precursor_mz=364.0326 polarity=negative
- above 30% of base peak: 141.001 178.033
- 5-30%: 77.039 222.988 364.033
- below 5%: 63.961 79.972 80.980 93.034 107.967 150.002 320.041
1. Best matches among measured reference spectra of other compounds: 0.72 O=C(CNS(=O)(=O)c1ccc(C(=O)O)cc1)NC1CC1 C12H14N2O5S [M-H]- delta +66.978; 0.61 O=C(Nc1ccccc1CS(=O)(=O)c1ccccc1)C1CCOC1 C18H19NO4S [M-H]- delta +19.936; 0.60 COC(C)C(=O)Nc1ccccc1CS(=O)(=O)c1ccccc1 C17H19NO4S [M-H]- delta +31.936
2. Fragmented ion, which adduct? [M-H]-
3. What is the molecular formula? C16H15NO5S2
4. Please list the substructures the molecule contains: carboxylic acid; amide; sulfone; benzene ring; pyrrolidine; thiophene
5. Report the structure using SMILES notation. O=C(O)C1CCCN1C(=O)c1ccc(S(=O)(=O)c2ccccc2)s1
6. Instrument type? Bruker timsTOF Pro 2
7. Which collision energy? 20/40/60 eV combined
8. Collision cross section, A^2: 180.8
